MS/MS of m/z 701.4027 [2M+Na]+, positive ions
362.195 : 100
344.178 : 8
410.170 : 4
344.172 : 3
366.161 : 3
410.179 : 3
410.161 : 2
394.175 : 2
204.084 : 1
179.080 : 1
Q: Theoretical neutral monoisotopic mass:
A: 339.2059
Q: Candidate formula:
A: C19H25N5O
Q: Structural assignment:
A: CCn1cnnc1CNC(=O)N1CC2CCCCC21c1ccccc1
Q: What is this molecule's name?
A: N-[(4-ethyl-4H-1,2,4-triazol-3-yl)methyl]-6-phenyl-7-azabicyclo[4.2.0]octane-7-carboxamide
Q: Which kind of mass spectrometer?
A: Bruker timsTOF Pro 2
Q: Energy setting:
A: 40 eV
Q: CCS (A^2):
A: 264.1
